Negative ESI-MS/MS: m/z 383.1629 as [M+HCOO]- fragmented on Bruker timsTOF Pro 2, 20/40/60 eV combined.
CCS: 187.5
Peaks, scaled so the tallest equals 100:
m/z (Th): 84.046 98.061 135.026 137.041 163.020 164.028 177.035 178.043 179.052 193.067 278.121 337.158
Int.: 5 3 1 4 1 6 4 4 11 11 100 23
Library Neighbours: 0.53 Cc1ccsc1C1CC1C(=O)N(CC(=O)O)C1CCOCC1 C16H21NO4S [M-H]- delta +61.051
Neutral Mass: 338.1642
Formula: C17H23FN2O4
Fragments: 337.158 C17H22FN2O4-; 278.121 C15H17FNO3-; 193.067 C11H10FO2-; 179.052 C10H8FO2-; 178.043 C10H7FO2-; 177.035 C10H6FO2-; 164.028 C9H5FO2-; 84.046 C4H6NO-
Smiles: COc1ccc(CCC(=O)N2CCCC(O)(CC(N)=O)C2)cc1F
